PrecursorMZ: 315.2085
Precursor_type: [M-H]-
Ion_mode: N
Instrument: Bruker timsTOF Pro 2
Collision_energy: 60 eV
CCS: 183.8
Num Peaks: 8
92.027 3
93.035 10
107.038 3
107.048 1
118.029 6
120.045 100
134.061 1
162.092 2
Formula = C19H28N2O2
Groups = phenol; aniline nitrogen; nitrile; benzene ring
Smiles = CC(C)CN(CCCC1(C#N)CCOCC1)c1cccc(O)c1
